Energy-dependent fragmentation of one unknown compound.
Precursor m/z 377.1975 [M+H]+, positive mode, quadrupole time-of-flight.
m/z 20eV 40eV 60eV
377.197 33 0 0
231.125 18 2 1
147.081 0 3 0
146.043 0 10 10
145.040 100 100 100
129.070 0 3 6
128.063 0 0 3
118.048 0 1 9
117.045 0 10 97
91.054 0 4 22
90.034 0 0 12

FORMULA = C22H24N4O2
SMILES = O=C(CCCc1ccccc1)N1CCN(C(=O)c2ccc3[nH]cnc3c2)CC1
NAME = 1-[4-(1H-1,3-benzodiazole-5-carbonyl)piperazin-1-yl]-4-phenylbutan-1-one
